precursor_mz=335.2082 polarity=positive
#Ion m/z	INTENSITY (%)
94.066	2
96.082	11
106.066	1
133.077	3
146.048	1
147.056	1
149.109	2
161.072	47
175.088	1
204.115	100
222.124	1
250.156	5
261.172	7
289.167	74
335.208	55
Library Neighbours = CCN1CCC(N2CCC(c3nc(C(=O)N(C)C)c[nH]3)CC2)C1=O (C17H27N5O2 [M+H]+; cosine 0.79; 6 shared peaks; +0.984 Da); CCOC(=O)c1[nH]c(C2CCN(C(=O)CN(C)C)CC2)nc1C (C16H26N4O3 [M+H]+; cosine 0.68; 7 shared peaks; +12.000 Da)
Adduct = [M+H]+
Neutral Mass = 334.2005
Candidate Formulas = C17H26N4O3 (+1.3 ppm), C17H29ClF2N2 (+6.6 ppm), C13H22N10O (+9.3 ppm); 20 CHNOPSFCl formulas within 10 ppm
Formula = C17H26N4O3
Fragments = 289.167 C15H21N4O2+; 261.172 C14H21N4O+; 250.156 C13H20N3O2+; 204.115 C11H14N3O+; 161.072 C9H9N2O+; 133.077 C8H9N2+; 96.082 C6H10N+
Smiles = O(CC)C(=O)c1[nH]c(C2CCN(CC(=O)NC3CC3)CC2)nc1C
Instrument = Bruker timsTOF Pro 2
Collision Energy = stepped 20/40/60 eV
Ccs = 184.5
